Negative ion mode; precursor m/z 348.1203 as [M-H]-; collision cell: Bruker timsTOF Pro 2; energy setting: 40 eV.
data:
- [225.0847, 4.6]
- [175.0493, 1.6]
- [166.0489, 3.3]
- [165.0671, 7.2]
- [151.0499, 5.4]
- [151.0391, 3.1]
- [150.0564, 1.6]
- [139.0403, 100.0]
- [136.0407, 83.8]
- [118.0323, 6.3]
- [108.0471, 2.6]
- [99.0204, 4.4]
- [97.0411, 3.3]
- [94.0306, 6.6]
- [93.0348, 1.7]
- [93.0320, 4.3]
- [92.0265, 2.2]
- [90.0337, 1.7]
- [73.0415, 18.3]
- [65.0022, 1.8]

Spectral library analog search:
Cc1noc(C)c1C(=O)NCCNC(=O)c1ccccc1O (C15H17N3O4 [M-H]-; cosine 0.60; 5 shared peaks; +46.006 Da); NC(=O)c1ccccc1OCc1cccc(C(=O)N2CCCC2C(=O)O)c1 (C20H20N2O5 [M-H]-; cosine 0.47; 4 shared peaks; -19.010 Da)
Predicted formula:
C16H19N3O6
Which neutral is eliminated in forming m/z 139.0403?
C9H11N3O3
Output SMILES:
COC(=O)c1cc(CNC(=O)CNC(=O)NCc2ccco2)oc1C
Name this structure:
methyl 5-{[2-({[(furan-2-yl)methyl]carbamoyl}amino)acetamido]methyl}-2-methylfuran-3-carboxylate
